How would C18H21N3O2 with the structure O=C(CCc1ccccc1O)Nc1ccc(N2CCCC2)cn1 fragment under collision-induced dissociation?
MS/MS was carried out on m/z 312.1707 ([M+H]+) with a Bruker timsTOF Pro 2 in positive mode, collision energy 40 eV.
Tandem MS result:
147.0925 100 C9H11N2+
294.1606 99 C18H20N3O+
164.1190 92 C9H14N3+
107.0504 23 C7H7O+
120.0820 14 C8H10N+
96.0693 14
163.1113 14
95.0617 13 C5H7N2+
121.0658 11 C8H9O+
254.1418 11
162.1036 8 C9H12N3+
130.0663 8 C9H8N+
188.1189 6 C11H14N3+
CCS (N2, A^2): 176.6
